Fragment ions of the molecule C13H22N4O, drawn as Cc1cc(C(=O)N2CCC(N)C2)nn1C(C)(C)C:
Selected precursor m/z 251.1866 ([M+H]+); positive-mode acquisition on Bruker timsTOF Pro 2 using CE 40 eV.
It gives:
Peak m/z  Abund  annotation
70.066  20  C4H8N+
87.092  17  C4H11N2+
109.040  100  C5H5N2O+
149.083  10  C7H9N4+
150.067  7  C7H8N3O+
195.123  3  C9H15N4O+
CCS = 160.3
